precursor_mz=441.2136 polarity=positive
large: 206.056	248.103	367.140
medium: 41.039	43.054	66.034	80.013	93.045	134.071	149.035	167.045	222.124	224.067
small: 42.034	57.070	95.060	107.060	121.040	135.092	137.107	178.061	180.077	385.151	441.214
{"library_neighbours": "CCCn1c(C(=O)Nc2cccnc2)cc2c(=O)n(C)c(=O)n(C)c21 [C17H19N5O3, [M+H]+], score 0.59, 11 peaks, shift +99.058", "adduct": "[M+H]+", "formula": "C23H28N4O5", "smiles": "CCCCOC(=O)c1ccc(NC(=O)c2cc3c(=O)n(C)c(=O)n(C)c3n2CCC)cc1", "instrument": "Orbitrap ID-X, MSn scans merged into one pseudo-MS2", "collision_energy": "NCE 20/30/40/60 merged"}
